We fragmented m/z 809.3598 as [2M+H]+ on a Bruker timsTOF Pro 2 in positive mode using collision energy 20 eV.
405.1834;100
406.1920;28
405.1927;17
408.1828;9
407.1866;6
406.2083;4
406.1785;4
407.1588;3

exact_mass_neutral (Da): 404.1770. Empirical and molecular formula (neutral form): C21H28N2O4S.
